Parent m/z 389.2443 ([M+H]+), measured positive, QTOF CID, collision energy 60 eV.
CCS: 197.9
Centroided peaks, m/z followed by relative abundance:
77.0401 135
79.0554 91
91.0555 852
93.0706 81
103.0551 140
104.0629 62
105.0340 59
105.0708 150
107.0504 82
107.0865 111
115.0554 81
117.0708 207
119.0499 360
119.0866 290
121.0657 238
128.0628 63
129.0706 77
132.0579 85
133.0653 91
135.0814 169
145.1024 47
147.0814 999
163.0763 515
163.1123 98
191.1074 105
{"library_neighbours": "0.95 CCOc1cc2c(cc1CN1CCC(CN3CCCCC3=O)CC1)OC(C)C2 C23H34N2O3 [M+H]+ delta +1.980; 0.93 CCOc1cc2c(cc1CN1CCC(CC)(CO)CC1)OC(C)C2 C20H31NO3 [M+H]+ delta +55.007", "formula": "C22H32N2O4", "diagnostic_ions": "91.0555 = benzyl/tropylium, 77.0401 = phenyl", "name": "4-{1-[(5-ethoxy-2-methyl-2,3-dihydro-1-benzofuran-6-yl)methyl]piperidine-4-carbonyl}morpholine", "smiles": "CCOc1cc2c(cc1CN1CCC(C(=O)N3CCOCC3)CC1)OC(C)C2"}
